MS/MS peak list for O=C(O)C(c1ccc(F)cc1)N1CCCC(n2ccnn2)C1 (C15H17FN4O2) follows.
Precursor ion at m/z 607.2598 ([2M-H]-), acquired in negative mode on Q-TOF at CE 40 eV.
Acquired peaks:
S, >30%: 231.1301
M, 5-30%: 109.0449; 150.0723
Ion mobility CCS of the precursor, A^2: 254.4
